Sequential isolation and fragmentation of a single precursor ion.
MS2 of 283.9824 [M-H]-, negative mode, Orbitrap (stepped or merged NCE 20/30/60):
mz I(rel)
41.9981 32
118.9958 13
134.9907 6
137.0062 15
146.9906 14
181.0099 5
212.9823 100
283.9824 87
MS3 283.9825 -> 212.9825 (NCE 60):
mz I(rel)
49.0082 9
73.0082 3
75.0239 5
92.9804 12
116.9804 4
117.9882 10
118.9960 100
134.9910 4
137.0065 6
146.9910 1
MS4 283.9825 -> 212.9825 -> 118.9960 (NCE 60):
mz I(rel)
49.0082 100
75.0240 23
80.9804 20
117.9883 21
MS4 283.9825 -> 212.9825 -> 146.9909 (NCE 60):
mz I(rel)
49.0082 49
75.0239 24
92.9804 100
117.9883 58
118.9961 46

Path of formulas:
C11H4F2NO4S- -(C2HNO2)-> C9H3F2O2S- -(C2F2O2)-> C7H3S-
C11H4F2NO4S- -(C2HNO2)-> C9H3F2O2S- -(CF2O)-> C8H3OS-
{"formula": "C11H5F2NO4S", "smiles": "C1(=O)NC(=O)C(=Cc2ccc3c(c2)OC(F)(F)O3)S1"}
